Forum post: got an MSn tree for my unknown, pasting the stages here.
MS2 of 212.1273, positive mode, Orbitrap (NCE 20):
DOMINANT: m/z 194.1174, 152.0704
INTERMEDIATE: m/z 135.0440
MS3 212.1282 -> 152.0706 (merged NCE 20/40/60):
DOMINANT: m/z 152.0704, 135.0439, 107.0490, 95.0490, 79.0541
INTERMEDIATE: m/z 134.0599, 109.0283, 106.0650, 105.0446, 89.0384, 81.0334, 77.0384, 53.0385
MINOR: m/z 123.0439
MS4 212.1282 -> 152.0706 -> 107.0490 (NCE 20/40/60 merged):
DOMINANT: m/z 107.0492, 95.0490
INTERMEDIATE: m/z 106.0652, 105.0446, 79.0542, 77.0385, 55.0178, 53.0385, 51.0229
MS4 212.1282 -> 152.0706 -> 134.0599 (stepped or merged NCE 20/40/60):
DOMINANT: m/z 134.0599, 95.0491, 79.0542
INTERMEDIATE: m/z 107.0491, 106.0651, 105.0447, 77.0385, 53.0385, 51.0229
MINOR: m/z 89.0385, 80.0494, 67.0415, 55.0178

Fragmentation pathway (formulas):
C11H18NO3+ -(C3H8O)-> C8H10NO2+ -(CH3NO)-> C7H7O+
C11H18NO3+ -(C3H8O)-> C8H10NO2+ -(H2O)-> C8H8NO+
Q: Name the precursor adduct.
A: [M+H]+
Q: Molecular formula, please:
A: C11H17NO3
Q: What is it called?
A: Isoproterenol
Q: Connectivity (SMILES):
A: CC(C)NCC(O)c1ccc(O)c(O)c1
